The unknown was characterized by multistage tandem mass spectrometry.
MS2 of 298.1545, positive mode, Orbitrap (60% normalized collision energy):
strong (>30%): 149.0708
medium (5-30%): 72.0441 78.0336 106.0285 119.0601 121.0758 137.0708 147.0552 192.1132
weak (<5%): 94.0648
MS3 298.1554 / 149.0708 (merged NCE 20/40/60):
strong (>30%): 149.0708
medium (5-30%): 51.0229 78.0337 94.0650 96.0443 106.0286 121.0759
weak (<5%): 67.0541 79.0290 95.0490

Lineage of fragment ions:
C17H20N3O2+, minus C9H11NO gives C8H9N2O+
{"adduct": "[M+H]+", "formula": "C17H19N3O2", "smiles": "CN(C)C(=O)c1ccc(N2CCOc3ccccc3C2)nc1"}
